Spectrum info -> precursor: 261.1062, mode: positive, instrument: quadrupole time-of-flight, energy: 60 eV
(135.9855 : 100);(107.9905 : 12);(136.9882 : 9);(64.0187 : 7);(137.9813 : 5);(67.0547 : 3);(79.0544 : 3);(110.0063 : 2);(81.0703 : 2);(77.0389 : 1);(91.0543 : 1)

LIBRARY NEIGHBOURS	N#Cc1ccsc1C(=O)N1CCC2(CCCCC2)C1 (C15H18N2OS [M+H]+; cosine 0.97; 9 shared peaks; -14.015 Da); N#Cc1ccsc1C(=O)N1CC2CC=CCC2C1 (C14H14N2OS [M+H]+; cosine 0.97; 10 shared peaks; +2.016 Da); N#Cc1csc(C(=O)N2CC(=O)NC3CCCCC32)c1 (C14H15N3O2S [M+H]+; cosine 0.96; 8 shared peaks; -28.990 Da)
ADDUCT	[M+H]+
CANDIDATE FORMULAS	C10H19ClF2O3 (-0.6 ppm), C14H16N2OS (+2.3 ppm), C9H16F4N2S (+7.3 ppm), C15H17O2P (+8.9 ppm), C6H15ClF2N6O (+9.7 ppm); 24 CHNOPSFCl formulas within 10 ppm
FORMULA	C14H16N2OS
FRAGMENTS	135.9855 C6H2NOS+; 107.9905 C5H2NS+; 67.0547 C5H7+
SMILES	N#Cc1ccsc1C(=O)N1CC2CCCCC2C1
